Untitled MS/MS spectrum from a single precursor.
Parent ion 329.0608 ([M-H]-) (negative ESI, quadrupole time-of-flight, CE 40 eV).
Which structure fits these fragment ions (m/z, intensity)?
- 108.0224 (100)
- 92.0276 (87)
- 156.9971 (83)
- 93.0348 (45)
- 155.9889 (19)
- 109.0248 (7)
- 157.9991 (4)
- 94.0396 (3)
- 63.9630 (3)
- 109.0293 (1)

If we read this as [M-H]-, the neutral should be 329.0608 + 1.0073 = 330.0681 Da.
Elemental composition C16H14N2O4S (+2.0 ppm, RDBE 11), picked from 93 formulas within 10 ppm.
Working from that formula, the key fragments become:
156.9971 C6H5O3S-, loss of C10H8N2O
155.9889 C6H4O3S-, loss of C10H9N2O
93.0348 C6H5O-, loss of C10H8N2O3S
92.0276 C6H4O-, loss of C10H9N2O3S
Pieces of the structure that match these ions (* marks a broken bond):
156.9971 *S(=O)(=O)c1ccc(O)cc1
155.9889 *S(=O)(=O)c1ccc(O)cc1
93.0348 *c1ccc(O)cc1
92.0276 *c1ccc(O)cc1
Conclusion: 4-[(5-benzyl-1,3,4-oxadiazol-2-yl)methanesulfonyl]phenol, C16H14N2O4S, O=S(=O)(Cc1nnc(Cc2ccccc2)o1)c1ccc(O)cc1.
Closely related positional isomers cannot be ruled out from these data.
